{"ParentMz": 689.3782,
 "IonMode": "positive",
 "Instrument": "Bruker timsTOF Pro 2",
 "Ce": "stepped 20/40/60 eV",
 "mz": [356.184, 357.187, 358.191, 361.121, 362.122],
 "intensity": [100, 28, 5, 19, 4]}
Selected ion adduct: [2M+Na]+
Which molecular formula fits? C19H27NO4
